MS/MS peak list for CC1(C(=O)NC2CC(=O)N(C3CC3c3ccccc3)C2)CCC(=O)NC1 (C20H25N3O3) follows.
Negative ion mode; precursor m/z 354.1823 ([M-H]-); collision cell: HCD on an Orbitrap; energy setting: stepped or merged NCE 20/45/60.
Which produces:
ABUNDANT, over 30%: m/z 41.9981 70.0294 126.0556 354.1825
LESS ABUNDANT, 5 to 30%: m/z 84.0451 137.0711 155.0819
